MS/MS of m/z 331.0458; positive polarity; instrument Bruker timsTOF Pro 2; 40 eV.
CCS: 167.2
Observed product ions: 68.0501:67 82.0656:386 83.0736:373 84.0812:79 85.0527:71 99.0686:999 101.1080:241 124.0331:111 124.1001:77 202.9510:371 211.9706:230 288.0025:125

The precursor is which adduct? [M+H]+. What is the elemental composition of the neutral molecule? C13H16BrFN2O2. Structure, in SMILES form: O=C(COc1ccc(Br)cc1F)N1CCCNCC1.
